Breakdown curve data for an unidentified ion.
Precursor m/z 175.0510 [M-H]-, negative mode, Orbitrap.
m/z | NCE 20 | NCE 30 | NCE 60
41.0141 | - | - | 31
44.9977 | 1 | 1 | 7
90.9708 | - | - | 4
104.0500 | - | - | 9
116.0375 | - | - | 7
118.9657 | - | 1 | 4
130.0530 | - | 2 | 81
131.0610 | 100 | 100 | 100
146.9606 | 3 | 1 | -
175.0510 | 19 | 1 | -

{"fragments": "131.0610 C8H7N2-; 130.0530 C8H6N2-", "formula": "C9H8N2O2", "smiles": "C(=O)(O)c1cc(C)cc2cn[nH]c12"}
